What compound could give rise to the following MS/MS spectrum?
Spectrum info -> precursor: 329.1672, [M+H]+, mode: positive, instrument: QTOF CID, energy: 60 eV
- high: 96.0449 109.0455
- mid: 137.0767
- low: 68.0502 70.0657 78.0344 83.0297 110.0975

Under [M+H]+, neutral M equals 329.1672 - 1.0073 = 328.1599 Da.
Elemental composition C19H21FN2O2 (+3.7 ppm, RDBE 10), picked from 42 formulas within 10 ppm.
Annotated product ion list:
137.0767 C9H10F+, loss of C10H12N2O2
110.0975 C7H12N+, loss of C12H10FNO2
109.0455 C7H6F+, loss of C12H16N2O2; fluorobenzyl
96.0449 C5H6NO+, loss of C14H16FNO
The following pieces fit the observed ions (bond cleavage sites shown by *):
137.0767 *C(C)(C)c1ccc(F)cc1
96.0449 *Oc1cccnc1
It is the C19H21FN2O2 compound drawn as CC(C)(C(=O)N1CCC(Oc2cccnc2)C1)c1ccc(F)cc1.
